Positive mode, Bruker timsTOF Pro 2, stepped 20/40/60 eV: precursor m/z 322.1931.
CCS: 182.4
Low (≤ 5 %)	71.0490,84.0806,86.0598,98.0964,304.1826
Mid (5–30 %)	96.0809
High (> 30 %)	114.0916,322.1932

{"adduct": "[M+H]+", "formula": "C17H24FN3O2", "name": "1-[4-(2-fluorophenyl)piperazin-1-yl]-2-(3-hydroxypiperidin-1-yl)ethan-1-one", "smiles": "O=C(CN1CCCC(O)C1)N1CCN(c2ccccc2F)CC1"}
